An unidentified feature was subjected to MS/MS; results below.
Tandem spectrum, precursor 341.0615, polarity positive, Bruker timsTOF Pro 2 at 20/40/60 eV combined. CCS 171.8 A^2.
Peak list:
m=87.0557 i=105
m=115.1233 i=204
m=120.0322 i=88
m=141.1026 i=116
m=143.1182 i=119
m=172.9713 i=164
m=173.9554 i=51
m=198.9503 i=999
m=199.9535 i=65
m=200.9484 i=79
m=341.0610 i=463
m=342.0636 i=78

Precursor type [M+H]+; M(neutral) = 341.0615 - 1.0073 = 340.0542 Da.
Allowing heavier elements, C13H17BrN4O2 fits at +2.2 ppm (RDBE 7).
Consistent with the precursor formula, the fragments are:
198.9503 C6H4BrN2O+, loss of C7H14N2O
172.9713 C5H6BrN2+, loss of C8H12N2O2
143.1182 C7H15N2O+, loss of C6H3BrN2O
141.1026 C7H13N2O+, loss of C6H5BrN2O
120.0322 C6H4N2O+, loss of C7H14BrN2O
115.1233 C6H15N2+, loss of C7H3BrN2O2
87.0557 C3H7N2O+, loss of C10H11BrN2O
Substructure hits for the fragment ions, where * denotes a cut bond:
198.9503 *C(=O)Nc1ccncc1Br
172.9713 *Nc1ccncc1Br
143.1182 *N1CCNC(=O)C1C(C)C
141.1026 *N1CCNC(=O)C1C(C)C
The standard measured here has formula C13H17BrN4O2 and structure CC(C)C1C(=O)NCCN1C(=O)Nc1ccncc1Br.
